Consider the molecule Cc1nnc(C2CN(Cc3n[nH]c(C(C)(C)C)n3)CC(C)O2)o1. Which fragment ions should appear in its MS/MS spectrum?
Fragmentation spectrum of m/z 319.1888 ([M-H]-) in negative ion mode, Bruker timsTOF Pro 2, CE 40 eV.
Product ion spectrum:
83.0250:16 = C3H3N2O-
125.0725:21 = C6H9N2O-
137.0960:100
138.1036:36 = C7H12N3-
151.0999:12 = C7H11N4-
182.0938:13 = C8H12N3O2-
193.1466:27 = C10H17N4-
207.1622:12 = C11H19N4-
Ion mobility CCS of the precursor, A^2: 184.2
